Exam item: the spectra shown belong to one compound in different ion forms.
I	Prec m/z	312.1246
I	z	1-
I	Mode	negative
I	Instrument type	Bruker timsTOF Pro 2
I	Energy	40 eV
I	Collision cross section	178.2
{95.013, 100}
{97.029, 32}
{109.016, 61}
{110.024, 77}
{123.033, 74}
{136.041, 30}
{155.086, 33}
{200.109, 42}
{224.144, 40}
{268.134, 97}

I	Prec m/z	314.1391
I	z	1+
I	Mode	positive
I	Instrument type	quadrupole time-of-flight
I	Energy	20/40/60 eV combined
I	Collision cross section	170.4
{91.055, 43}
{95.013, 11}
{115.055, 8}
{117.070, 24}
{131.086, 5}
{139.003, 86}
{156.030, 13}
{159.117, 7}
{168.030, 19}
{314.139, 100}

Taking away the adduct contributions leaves 313.1319 from 312.1246 as [M-H]-, 313.1318 from 314.1391 as [M+H]+.
- So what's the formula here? C18H19NO4
- MS2 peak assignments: from the [M-H]- precursor, 268.134 C17H18NO2-, 123.033 C6H5NO2-, 110.024 C5H4NO2-, 109.016 C5H3NO2-, 95.013 C5H3O2-
- What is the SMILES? c1cccc(CCC2CCCN2C(=O)c2ccc(C(=O)O)o2)c1
